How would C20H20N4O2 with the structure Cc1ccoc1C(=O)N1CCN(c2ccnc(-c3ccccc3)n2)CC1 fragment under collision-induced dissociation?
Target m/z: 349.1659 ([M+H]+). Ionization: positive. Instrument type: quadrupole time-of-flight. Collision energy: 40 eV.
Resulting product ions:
109.0288 100 C6H5O2+
178.0870 78 C10H12NO2+
349.1663 27 C20H21N4O2+
198.1033 17 C12H12N3+
70.0656 6 C4H8N+
107.0495 5
171.0918 4
152.0708 4 C8H10NO2+
172.0874 3 C10H10N3+
177.1026 3 C10H13N2O+
135.0443 3 C8H7O2+
173.0712 3 C10H9N2O+
Ion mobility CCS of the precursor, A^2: 189.2
